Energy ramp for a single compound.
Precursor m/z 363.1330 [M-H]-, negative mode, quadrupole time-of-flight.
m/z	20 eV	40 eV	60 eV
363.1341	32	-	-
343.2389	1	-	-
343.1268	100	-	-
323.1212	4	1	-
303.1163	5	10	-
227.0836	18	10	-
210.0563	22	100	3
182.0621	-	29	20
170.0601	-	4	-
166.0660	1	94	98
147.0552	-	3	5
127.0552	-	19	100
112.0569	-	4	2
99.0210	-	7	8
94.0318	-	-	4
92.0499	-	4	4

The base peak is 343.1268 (C19H17F2N2O2-) when the collision energy is low and 127.0552 (C10H7-) when it is high.
Question: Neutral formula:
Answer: C19H19F3N2O2
Question: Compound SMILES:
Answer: O=C(NCC(=O)N1CCCC(C(F)(F)F)C1)c1ccc2ccccc2c1
